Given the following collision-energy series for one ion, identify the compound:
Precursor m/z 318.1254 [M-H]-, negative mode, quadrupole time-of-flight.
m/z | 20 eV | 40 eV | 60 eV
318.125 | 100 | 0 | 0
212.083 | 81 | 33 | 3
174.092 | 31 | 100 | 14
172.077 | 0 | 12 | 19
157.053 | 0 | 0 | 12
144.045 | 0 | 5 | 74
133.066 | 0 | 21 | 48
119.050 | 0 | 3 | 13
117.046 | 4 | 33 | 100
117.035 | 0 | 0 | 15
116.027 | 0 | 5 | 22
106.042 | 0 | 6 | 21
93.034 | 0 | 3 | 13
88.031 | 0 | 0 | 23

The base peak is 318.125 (C19H16N3O2-) when the collision energy is low and 117.046 (C7H5N2-) when it is high.
Can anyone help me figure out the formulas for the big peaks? 174.092 C11H12NO-; 172.077 C11H10NO-; 157.053 C10H7NO-; 133.066 C9H9O-; 119.050 C8H7O-; 117.046 C7H5N2-; 117.035 C8H5O-; 88.031 C7H4-
Which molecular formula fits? C19H17N3O2
SMILES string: CC(c1cc2ccccc2o1)N(C)C(=O)c1n[nH]c2ccccc12
